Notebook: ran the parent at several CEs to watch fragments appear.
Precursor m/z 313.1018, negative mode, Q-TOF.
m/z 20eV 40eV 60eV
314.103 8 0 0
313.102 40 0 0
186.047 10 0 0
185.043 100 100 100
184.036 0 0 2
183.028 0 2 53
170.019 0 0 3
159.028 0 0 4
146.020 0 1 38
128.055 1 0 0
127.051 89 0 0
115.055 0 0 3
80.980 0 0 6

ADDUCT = [M-H]-
FRAGMENTS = 185.043 C12H9S-; 183.028 C12H7S-; 127.051 C5H7N2O2-
FORMULA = C17H18N2O2S
SMILES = CC(=O)NCCNC(=O)c1cc2c(s1)-c1ccccc1CC2
